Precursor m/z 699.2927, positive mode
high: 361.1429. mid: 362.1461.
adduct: [2M+Na]+
formula: C14H22N6O2S
precursor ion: C28H44N12NaO4S2+
instrument: Bruker timsTOF Pro 2
collision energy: 40 eV
ccs: 258.5
